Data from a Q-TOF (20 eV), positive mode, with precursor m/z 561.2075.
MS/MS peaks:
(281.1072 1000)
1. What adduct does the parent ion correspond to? [2M+H]+
2. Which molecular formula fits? C12H16N4O2S
3. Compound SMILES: CC(C)(C)c1nnc(NCc2cc(C(N)=O)cs2)o1
